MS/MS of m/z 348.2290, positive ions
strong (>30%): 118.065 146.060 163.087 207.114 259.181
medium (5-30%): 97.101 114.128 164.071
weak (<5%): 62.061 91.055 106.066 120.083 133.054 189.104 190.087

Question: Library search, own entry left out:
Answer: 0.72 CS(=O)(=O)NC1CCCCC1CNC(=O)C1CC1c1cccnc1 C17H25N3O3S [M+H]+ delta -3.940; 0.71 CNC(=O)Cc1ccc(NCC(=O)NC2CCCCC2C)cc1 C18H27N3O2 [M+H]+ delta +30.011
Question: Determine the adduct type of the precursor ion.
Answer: [M+H]+
Question: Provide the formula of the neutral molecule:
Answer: C19H29N3O3
Question: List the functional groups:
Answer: amide, alcohol, aniline nitrogen, benzene ring
Question: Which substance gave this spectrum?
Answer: 2-[(4-{[(2-hydroxyethyl)carbamoyl]methyl}phenyl)amino]-N-(4-methylcyclohexyl)acetamide
Question: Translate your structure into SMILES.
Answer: CC1CCC(NC(=O)CNc2ccc(CC(=O)NCCO)cc2)CC1
Question: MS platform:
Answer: Bruker timsTOF Pro 2
Question: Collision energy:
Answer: 40 eV
Question: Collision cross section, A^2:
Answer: 200.7
